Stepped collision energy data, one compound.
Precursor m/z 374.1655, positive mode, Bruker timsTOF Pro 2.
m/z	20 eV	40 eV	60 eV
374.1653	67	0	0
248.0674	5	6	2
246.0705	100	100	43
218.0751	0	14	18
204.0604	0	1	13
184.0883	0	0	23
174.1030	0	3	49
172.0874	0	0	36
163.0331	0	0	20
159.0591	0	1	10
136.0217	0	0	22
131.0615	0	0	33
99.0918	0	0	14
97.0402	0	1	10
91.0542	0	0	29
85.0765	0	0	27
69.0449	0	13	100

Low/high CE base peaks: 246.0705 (C12H12N3OS+) / 69.0449 (C3H5N2+).
The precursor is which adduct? [M+H]+. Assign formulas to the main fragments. 246.0705 C12H12N3OS+; 218.0751 C11H12N3S+; 204.0604 C10H10N3S+; 174.1030 C10H12N3+; 172.0874 C10H10N3+; 99.0918 C5H11N2+; 91.0542 C7H7+; 85.0765 C4H9N2+. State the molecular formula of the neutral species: C18H23N5O2S. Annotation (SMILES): C1CN(C(C)=O)CCN1C(=O)CSc1nnc(C)n1-c1ccccc1C. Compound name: 1-(4-acetylpiperazin-1-yl)-2-{[5-methyl-4-(2-methylphenyl)-4H-1,2,4-triazol-3-yl]sulfanyl}ethan-1-one.
